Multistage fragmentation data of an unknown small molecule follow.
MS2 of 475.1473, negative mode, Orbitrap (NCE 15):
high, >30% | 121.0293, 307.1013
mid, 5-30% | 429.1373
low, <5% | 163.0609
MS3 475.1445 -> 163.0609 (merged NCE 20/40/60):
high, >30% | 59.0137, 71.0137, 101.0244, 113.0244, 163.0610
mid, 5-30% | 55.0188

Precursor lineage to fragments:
C20H27O13- -(C14H16O8)-> C6H11O5-
Adduct	[M+HCOO]-
Formula	C19H26O11
Smiles	O=C(OCC1OC(OC2COC(CO)C(O)C2O)C(O)C(O)C1O)c1ccccc1
